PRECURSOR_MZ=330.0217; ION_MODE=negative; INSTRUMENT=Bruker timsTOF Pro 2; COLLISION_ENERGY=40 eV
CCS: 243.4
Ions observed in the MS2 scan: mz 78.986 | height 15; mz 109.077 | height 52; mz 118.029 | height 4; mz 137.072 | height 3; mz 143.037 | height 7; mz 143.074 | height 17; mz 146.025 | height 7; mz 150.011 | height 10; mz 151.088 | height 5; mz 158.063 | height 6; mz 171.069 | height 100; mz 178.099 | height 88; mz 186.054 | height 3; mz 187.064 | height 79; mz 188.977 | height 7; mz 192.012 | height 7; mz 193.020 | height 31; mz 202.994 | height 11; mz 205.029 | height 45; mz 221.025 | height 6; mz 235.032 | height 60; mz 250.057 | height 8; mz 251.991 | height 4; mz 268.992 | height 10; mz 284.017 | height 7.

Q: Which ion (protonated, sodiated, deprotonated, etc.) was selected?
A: [M-H]-
Q: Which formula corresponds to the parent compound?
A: C13H14ClNO5S
Q: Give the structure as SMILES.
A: CS(=O)(=O)c1ccc(Cl)c(C(=O)N(CC(=O)O)C2CC2)c1
